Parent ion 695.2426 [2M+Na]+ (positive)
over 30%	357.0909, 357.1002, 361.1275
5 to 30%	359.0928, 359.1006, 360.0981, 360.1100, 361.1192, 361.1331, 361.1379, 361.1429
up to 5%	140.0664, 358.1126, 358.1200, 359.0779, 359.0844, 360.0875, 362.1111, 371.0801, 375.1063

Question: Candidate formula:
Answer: C15H20N4O3S
Question: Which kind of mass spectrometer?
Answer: Bruker timsTOF Pro 2
Question: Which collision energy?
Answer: stepped 20/40/60 eV
Question: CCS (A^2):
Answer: 252.3
